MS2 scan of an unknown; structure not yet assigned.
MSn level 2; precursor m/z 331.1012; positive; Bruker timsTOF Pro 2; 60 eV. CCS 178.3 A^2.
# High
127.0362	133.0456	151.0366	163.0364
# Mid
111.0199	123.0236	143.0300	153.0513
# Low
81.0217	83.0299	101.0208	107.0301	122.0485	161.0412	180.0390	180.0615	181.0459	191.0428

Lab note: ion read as [M+H]+, so M = 331.1012 - 1.0073 = 330.0939 Da.
Accurate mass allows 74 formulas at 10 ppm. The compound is C16H12F2N4O2 (+3.3 ppm, 12 rings plus double bonds).
Going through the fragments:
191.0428 C10H5F2N2+, loss of C6H8N2O2
153.0513 C9H7F2+, loss of C7H6N4O2
151.0366 C9H5F2+, loss of C7H8N4O2
127.0362 C7H5F2+, loss of C9H8N4O2
Cleavage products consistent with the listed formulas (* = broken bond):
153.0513 *C1CC1c1ccc(F)cc1F
151.0366 *C1CC1c1ccc(F)cc1F
127.0362 *C(*)c1ccc(F)cc1F
Thus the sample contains rac-4-{5-[(1R,2R)-2-(2,4-difluorophenyl)cyclopropyl]-1,2,4-oxadiazol-3-yl}-6-methoxypyrimidine (C16H12F2N4O2), drawn as COc1cc(-c2noc(C3CC3c3ccc(F)cc3F)n2)ncn1.
